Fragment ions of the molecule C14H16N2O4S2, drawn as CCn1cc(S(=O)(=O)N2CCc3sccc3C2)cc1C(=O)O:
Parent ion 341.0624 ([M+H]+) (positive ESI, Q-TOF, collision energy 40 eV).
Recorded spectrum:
intense (30-100%): 154.0504 202.0175
moderate (5-30%): 92.0497 108.0086 126.0191 138.0379 138.0555
faint (0-5%): 111.0268
CCS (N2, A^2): 175.5
